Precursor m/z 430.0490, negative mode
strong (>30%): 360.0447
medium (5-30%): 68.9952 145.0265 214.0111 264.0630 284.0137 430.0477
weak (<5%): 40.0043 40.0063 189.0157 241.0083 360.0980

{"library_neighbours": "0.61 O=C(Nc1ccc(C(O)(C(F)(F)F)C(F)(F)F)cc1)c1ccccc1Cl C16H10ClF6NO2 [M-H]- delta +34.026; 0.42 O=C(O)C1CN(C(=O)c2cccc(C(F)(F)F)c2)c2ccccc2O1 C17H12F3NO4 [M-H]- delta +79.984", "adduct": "[M-H]-", "neutral_mass": "431.0568", "formula": "C17H10F9NO2", "precursor_ion": "C17H9F9NO2-", "fragments": "145.0265 C7H4F3-, 68.9952 CF3-", "groups": "amide, alcohol, benzene ring, trifluoromethyl", "smiles": "O=C(Nc1ccc(C(O)(C(F)(F)F)C(F)(F)F)cc1)c1ccc(C(F)(F)F)cc1", "instrument": "Orbitrap ID-X", "collision_energy": "45% (normalized)"}
